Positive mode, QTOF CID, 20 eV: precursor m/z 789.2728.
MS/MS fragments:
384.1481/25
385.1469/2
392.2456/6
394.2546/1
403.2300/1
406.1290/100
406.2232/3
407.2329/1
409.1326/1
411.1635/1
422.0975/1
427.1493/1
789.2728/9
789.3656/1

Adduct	[2M+Na]+
Formula	C18H25NO6S
